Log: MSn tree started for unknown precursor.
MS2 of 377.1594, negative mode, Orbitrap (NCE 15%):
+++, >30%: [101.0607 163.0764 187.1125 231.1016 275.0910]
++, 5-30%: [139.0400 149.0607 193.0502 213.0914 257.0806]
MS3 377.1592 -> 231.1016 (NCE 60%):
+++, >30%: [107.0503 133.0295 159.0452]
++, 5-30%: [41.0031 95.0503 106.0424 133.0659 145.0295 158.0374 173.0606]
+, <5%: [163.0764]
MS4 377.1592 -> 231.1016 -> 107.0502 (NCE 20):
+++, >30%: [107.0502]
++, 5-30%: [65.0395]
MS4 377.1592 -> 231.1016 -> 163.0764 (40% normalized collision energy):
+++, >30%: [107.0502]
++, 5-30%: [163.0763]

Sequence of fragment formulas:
C20H25O7- -(C6H10O4)-> C14H15O3- -(C7H8O2)-> C7H7O-
C20H25O7- -(C6H10O4)-> C14H15O3- -(C4H4O)-> C10H11O2-
1. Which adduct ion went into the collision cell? [M-H]-
2. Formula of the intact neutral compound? C20H26O7
3. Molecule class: Lipids and lipid-like molecules > Prenol lipids > Terpene lactones
4. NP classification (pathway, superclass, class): Terpenoids / Sesquiterpenoids
5. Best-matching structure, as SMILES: C=C1C(=O)OC2C1CC(=O)C(C)C(O)(C(=O)C=CC)C2OC(=O)C(C)CC
